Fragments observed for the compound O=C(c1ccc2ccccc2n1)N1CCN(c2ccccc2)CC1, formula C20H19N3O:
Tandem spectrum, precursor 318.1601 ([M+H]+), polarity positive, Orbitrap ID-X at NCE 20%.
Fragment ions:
strong (>30%): 199.0868 318.1602
medium (5-30%): 275.1188 300.1503
weak (<5%): 146.0601 155.1183 225.1026
